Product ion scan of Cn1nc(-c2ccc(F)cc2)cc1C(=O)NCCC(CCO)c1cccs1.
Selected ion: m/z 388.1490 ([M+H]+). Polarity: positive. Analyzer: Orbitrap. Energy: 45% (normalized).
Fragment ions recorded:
97.011 41 C5H5S+
117.070 31
123.026 78 C7H7S+
134.040 48
151.058 113 C9H11S+
177.082 124 C10H10FN2+
203.062 999 C11H8FN2O+
